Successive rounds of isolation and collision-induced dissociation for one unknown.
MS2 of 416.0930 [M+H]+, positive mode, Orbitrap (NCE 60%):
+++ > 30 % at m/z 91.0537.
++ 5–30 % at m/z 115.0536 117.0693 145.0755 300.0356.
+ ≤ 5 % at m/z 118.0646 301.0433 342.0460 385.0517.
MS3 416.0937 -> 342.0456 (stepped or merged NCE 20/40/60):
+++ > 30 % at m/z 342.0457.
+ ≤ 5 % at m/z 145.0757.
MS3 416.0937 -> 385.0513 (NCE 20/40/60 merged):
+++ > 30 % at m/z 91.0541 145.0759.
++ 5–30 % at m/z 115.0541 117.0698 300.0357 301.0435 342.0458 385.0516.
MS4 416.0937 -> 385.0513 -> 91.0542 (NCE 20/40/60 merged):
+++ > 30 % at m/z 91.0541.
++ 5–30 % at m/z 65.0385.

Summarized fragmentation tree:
C19H19ClN5O2S+ -(C2H6N2O)-> C17H13ClN3OS+
C19H19ClN5O2S+ -(CH5N)-> C18H14ClN4O2S+ -(C11H7ClN4O2S)-> C7H7+
FORMULA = C19H18ClN5O2S
NAME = N-({[5-benzyl-4-(4-chlorophenyl)-4H-1,2,4-triazol-3-yl]sulfanyl}acetyl)-N'-methylurea
SMILES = CNC(=O)NC(=O)CSc1nnc(Cc2ccccc2)n1-c1ccc(Cl)cc1
